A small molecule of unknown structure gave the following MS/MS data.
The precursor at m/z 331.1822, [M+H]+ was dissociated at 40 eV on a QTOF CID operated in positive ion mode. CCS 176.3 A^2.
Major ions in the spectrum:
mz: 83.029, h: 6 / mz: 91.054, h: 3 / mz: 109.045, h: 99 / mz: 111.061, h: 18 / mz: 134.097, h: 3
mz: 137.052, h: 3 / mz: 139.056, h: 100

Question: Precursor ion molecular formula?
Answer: C19H24FN2O2+
Question: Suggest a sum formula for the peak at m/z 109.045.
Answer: C7H6F+
Question: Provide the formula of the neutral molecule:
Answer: C19H23FN2O2
Question: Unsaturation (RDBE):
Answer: 9
Question: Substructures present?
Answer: amide, methoxy, tertiary amine, benzene ring, aryl fluoride
Question: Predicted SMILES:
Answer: COc1ccc(F)cc1CN(C)CC(=O)Nc1cccc(C)c1C
